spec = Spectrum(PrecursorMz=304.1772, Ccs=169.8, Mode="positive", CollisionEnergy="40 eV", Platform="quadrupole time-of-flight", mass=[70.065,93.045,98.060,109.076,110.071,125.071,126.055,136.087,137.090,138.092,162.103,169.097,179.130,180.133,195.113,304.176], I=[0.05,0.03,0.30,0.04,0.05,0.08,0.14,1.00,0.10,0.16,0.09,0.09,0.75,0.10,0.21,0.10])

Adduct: [M+H]+
Neutral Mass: 303.1695
Precursor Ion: C15H22N5O2+
Fragments: 195.113 C10H15N2O2+, 179.130 C9H15N4+, 138.092 C8H12NO+, 136.087 C7H10N3+, 98.060 C5H8NO+
Diagnostic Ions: 70.065 = pyrrolinium (proline/pyrrolidine immonium)
Formula: C15H21N5O2
Rdbe: 8
Groups: amide; lactam; aniline nitrogen; piperazine; pyrimidine
Smiles: Cc1nccc(N2CCN(C(=O)C3CCN(C)C3=O)CC2)n1
